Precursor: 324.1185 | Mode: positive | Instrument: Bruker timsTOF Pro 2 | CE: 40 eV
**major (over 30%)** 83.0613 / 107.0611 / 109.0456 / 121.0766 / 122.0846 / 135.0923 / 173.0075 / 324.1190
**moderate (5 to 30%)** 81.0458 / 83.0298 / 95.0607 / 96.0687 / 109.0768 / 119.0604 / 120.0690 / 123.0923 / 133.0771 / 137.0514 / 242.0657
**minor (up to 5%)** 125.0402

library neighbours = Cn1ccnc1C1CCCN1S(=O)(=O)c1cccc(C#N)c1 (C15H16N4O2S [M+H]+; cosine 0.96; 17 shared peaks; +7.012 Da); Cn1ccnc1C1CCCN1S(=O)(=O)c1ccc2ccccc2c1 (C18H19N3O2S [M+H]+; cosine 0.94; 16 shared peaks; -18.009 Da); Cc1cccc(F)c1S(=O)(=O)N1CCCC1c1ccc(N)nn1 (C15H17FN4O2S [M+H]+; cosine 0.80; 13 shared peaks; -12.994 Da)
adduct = [M+H]+
candidate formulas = C15H18FN3O2S (+2.6 ppm), C8H15F2N9OS (+7.4 ppm), C15H15F2N3O3 (+9.5 ppm); 56 CHNOPSFCl formulas within 10 ppm
formula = C15H18FN3O2S
diagnostic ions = 109.0456 = fluorobenzyl
smiles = Cc1cc(F)ccc1S(=O)(=O)N1CCCC1c1nccn1C
